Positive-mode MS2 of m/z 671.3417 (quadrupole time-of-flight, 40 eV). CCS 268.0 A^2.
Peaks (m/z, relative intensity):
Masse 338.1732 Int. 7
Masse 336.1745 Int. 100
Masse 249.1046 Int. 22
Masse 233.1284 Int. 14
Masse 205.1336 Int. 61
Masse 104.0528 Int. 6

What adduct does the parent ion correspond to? [2M+H]+
Monoisotopic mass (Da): 335.1667
Molecular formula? C17H25N3O2S
Structural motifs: amide; aniline nitrogen; thioether; benzene ring
Enter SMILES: CCCNC(=O)CNc1ccc(CC(=O)N2CCSCC2)cc1
